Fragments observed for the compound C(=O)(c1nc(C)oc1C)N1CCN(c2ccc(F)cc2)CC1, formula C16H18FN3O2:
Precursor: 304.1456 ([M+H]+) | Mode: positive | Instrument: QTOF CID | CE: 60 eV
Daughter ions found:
s [over 30%]: 82.0301; 124.0400 [C6H6NO2+]
m [5 to 30%]: 123.0558 [C6H7N2O+]; 96.0452
w [up to 5%]: 122.0415 [C7H5FN+]; 138.0718 [C8H9FN+]; 95.0299 [C6H4F+]; 136.0568 [C8H7FN+]
